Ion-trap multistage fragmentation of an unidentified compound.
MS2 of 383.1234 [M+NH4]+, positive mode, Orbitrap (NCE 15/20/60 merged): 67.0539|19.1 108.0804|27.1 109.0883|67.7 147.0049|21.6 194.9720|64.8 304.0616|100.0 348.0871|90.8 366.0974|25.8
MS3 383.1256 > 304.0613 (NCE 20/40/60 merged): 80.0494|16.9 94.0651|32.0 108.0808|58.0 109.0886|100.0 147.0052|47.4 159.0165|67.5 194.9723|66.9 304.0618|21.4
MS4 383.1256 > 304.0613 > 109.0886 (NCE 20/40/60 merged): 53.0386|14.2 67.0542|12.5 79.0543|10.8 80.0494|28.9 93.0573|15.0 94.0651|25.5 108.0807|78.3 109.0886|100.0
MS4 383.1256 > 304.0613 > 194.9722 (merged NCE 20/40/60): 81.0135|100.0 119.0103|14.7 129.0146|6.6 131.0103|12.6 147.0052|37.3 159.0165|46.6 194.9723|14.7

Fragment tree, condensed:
C15H22F3N2O4S+ -(C2H9NO2)-> C13H13F3NO2S+ -(C6H2F3O2S)-> C7H11N+
C15H22F3N2O4S+ -(C2H9NO2)-> C13H13F3NO2S+ -(C7H11N)-> C6H2F3O2S+
Formula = C15H18F3NO4S
Smiles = CC(CC(=O)O)C1CCCN(S(=O)(=O)c2ccc(F)c(F)c2F)C1
Name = 3-[1-(2,3,4-trifluorobenzenesulfonyl)piperidin-3-yl]butanoic acid
